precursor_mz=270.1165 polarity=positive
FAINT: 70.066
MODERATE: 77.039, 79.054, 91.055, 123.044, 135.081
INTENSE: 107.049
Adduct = [M+H]+
Neutral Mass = 269.1086
Formula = C13H19NO3S
Smiles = CCOc1cc(C)ccc1S(=O)(=O)N1CCCC1
Name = 1-(2-ethoxy-4-methylbenzenesulfonyl)pyrrolidine
Instrument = Bruker timsTOF Pro 2
Collision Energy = 40 eV
Ccs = 159.3
